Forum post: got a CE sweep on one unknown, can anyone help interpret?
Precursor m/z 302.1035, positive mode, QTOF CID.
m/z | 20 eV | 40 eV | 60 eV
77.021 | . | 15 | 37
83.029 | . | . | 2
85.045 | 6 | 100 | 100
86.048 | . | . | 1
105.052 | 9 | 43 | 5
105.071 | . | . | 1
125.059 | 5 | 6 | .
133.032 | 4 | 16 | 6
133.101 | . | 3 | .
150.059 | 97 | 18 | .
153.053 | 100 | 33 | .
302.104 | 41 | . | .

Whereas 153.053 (C6H8F3O+) is the most intense fragment under gentle conditions, 85.045 (C5H6F+) prevails under harsh ones.
ADDUCT: [M+H]+
FORMULA: C11H18F3NO3S
SMILES: CC1(NC(=O)CC(C)(C)C(F)(F)F)CCS(=O)(=O)C1
